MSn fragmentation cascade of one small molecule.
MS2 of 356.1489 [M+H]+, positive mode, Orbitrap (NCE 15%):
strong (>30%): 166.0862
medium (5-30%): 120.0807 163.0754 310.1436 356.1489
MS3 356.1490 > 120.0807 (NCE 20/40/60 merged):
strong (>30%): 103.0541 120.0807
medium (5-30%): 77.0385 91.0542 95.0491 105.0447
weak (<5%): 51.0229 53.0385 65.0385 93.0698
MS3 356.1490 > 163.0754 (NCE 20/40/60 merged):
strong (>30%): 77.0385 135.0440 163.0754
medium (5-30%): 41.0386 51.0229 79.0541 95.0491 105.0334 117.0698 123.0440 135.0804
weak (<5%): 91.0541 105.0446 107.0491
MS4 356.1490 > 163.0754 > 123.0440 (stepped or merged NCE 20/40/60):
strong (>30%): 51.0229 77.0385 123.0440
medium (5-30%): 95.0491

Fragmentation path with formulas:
C20H22NO5+ -(C12H12O5)-> C8H10N+
C20H22NO5+ -(C10H11NO3)-> C10H11O2+ -(C3H4)-> C7H7O2+
Best-fit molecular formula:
C20H21NO5
Suggested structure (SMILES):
c1(CC(NC(=O)Cc2ccc3c(c2)OCCCO3)C(=O)O)ccccc1
